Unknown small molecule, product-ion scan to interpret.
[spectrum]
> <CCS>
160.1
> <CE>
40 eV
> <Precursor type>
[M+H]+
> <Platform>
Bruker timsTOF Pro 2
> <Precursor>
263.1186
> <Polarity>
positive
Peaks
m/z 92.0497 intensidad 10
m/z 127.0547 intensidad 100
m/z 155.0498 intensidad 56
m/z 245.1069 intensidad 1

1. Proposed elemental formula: C17H14N2O
2. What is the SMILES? Cc1cccnc1NC(=O)c1ccc2ccccc2c1
3. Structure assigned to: N-(3-methylpyridin-2-yl)naphthalene-2-carboxamide
